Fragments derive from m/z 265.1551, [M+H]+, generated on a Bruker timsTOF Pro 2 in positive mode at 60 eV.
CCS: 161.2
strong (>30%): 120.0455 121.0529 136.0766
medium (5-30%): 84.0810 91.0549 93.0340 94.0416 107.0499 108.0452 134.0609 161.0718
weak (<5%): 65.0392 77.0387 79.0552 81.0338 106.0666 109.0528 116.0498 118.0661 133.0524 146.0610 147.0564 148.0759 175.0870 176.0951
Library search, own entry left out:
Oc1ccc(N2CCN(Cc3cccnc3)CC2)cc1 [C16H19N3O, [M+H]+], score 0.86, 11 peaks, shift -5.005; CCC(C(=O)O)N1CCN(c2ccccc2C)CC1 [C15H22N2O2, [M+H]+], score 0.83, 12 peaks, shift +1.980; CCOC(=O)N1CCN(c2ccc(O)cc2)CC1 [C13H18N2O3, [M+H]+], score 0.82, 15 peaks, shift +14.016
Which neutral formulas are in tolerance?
C14H20N2O3 (+1.6 ppm), C13H25ClO3 (-5.3 ppm), C14H20F4 (-8.7 ppm); 12 CHNOPSFCl formulas within 10 ppm
Write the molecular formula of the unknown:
C14H20N2O3
Name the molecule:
methyl 2-[4-(4-hydroxyphenyl)piperazin-1-yl]propanoate
Enter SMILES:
COC(=O)C(C)N1CCN(c2ccc(O)cc2)CC1
